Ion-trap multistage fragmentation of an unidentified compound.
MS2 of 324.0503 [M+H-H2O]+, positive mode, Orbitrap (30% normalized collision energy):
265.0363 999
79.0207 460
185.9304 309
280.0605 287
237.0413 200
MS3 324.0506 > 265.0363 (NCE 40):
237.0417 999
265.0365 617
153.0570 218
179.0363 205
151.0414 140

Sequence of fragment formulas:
C17H10NO6+ -(C2H3O2)-> C15H7NO4+
- Chemical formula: C17H11NO7
- Pathway, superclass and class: Alkaloids; Tyrosine alkaloids; Aporphine alkaloids
- Proposed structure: COc1cccc2c1cc([N+](=O)[O-])c1c(C(=O)O)cc3c(c12)OCO3
- Identified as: Aristolochic acid
